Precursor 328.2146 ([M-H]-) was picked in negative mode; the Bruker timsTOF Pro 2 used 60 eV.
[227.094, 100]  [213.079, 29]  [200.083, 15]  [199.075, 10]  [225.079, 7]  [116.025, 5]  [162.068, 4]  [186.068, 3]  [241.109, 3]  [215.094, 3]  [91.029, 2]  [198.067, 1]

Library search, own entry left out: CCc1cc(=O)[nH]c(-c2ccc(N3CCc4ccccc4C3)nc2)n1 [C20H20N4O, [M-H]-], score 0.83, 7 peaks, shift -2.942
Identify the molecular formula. C18H27N5O
Fragment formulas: 227.094 C12H11N4O-; 213.079 C11H9N4O-; 200.083 C11H10N3O-
For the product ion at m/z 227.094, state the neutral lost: C6H15N
Top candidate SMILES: O=c1[nH]c(-c2ccc(N(C)CCC(N)C(C)C)nc2)nc(C)c1C
